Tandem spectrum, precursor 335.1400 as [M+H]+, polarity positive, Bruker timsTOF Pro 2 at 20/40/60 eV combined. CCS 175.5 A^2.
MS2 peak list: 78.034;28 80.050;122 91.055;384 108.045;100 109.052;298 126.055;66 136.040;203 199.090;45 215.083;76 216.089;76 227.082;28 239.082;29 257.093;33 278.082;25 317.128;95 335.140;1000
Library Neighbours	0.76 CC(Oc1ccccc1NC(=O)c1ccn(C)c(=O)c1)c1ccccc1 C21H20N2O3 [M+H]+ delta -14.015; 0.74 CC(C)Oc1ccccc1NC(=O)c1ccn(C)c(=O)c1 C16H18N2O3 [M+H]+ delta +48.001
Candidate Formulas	C13H24ClN4O2P (+0.5 ppm), C20H18N2O3 (+2.9 ppm), C17H20ClFN4 (-10.0 ppm); 65 CHNOPSFCl formulas within 10 ppm
Formula	C20H18N2O3
Diagnostic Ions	91.055 = benzyl/tropylium
Smiles	Cn1ccc(C(=O)Nc2cc(Cc3ccccc3)ccc2O)cc1=O
